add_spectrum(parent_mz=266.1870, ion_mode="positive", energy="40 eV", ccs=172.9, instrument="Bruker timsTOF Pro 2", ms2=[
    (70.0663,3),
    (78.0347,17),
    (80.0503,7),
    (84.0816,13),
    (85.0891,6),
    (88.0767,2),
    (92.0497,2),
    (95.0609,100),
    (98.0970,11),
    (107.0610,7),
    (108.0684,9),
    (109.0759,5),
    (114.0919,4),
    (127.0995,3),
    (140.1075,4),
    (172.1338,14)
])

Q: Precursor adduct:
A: [M+H]+
Q: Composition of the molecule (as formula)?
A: C14H23N3O2
Q: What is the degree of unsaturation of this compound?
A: 5
Q: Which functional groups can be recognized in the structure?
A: methoxy; tertiary amine; pyridine; morpholine
Q: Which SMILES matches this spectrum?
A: COCC1CN(Cc2ccnc(N)c2)CC(C)(C)O1
